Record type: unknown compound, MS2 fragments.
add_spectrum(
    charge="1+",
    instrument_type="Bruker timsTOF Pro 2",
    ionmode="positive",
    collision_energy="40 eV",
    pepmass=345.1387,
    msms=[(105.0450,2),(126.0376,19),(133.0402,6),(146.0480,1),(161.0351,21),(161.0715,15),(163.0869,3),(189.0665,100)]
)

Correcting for [M+H]+, the parent compound comes out at 345.1387 - 1.0073 = 344.1314 Da.
Formula: C17H20N4O2S, +2.1 ppm, RDBE 10 (one of 74 candidates at 10 ppm).
Fragment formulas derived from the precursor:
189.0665 C10H9N2O2+, loss of C7H12N2S
161.0715 C9H9N2O+, loss of C8H12N2OS
161.0351 C8H5N2O2+, loss of C9H16N2S
133.0402 C7H5N2O+, loss of C10H16N2OS
126.0376 C6H8NS+, loss of C11H13N3O2
Proposed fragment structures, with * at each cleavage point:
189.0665 *C(=O)c1ccc2c(c1)[nH]c(=O)n2CC
161.0715 *c1ccc2c(c1)[nH]c(=O)n2CC
161.0351 *C(=O)c1ccc2c(c1)[nH]c(=O)n2*
133.0402 *c1ccc2c(c1)[nH]c(=O)n2*
Taken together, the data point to CCn1c(=O)[nH]c2cc(C(=O)N(C)CCc3nc(C)cs3)ccc21 (C17H20N4O2S).
